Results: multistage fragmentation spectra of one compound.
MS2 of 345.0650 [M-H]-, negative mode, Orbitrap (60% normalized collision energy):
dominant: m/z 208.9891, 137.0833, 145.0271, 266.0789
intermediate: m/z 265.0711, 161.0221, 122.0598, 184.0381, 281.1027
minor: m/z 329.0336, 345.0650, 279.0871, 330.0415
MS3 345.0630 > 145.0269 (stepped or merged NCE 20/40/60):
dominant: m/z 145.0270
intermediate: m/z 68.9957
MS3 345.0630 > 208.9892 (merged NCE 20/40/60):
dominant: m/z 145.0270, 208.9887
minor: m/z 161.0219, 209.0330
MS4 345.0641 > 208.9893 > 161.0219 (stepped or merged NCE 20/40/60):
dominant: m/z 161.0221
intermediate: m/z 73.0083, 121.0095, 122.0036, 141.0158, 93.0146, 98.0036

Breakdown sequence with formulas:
C13H12F3N4O2S- -(C6H8N4O2S)-> C7H4F3-
C13H12F3N4O2S- -(C6H8N4)-> C7H4F3O2S- -(OS)-> C7H4F3O-
{"formula": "C13H13F3N4O2S", "smiles": "CN(C)c1ncc(NS(=O)(=O)c2cccc(C(F)(F)F)c2)cn1"}
